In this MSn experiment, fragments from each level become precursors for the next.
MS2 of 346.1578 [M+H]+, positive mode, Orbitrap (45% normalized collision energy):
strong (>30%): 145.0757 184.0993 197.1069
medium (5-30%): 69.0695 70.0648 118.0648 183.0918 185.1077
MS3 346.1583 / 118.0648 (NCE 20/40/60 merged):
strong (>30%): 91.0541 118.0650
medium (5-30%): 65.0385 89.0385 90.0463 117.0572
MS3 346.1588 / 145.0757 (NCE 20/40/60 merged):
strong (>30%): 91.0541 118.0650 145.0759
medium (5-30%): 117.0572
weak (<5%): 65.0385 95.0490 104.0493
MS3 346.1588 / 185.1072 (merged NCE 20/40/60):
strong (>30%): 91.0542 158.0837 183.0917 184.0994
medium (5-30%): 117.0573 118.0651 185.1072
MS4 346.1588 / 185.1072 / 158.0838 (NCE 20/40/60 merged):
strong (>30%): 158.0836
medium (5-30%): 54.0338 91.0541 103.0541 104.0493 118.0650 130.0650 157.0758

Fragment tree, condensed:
C18H24N3O2S+, minus C9H15NO2S gives C9H9N2+
C18H24N3O2S+, minus C6H11NO2S gives C12H13N2+, minus C2H3 gives C10H10N2+
1. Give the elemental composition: C18H23N3O2S
2. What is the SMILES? O=S(=O)(CCC1CC1)N1CCCC1c1ncc(-c2ccccc2)[nH]1
